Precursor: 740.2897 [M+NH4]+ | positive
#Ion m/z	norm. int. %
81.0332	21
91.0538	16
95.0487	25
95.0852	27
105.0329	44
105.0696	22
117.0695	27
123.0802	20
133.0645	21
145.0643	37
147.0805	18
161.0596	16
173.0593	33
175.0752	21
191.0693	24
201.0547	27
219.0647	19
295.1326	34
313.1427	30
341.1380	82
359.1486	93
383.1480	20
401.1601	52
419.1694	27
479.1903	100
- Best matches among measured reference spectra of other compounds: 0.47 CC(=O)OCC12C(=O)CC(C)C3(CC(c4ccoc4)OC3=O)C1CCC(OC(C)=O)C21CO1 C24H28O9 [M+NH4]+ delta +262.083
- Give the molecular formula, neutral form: C38H42O14
- Can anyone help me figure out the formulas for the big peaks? 479.1903 C24H31O10+; 105.0329 C7H5O+; 95.0487 C6H7O+; 81.0332 C5H5O+
- Degree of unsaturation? 18
- Class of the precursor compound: Organic acids and derivatives / Carboxylic acids and derivatives
- Anyone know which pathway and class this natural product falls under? Terpenoids; Diterpenoids; Jatrophane diterpenoids
- Please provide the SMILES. C=C1C(OC(=O)c2ccccc2)C(O)C(=O)C(C)(C)C2OC2C(C)C(=O)C2(OC(C)=O)C(C1OC(=O)c1ccccc1)C(OC(C)=O)C(C)(O)C2O
- Name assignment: Kansuinine B
- Typical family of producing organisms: Euphorbiaceae
- Instrument: Orbitrap ID-X, MSn scans merged into one pseudo-MS2
- Which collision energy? stepped or merged NCE 15/20/40/60
